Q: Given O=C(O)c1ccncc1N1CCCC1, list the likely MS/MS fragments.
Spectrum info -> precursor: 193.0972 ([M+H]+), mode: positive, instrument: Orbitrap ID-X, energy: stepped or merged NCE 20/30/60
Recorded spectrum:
53.0384: 9 C4H5+, 70.0648: 4 C4H8N+, 80.0491: 18 C5H6N+, 81.0570: 4, 82.0648: 10, 94.0649: 7, 107.0601: 5 C6H7N2+, 119.0601: 4 C7H7N2+, 121.0758: 4 C7H9N2+, 132.0805: 5 C9H10N+, 149.1071: 100 C9H13N2+, 193.0971: 32 C10H13N2O2+
